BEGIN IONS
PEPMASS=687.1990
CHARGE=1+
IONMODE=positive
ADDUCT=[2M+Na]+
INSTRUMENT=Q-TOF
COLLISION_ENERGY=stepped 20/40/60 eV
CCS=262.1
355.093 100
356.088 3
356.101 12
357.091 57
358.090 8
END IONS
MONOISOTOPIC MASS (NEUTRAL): 332.1040. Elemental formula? C16H17ClN4O2. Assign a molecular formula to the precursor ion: C32H34Cl2N8NaO4+.
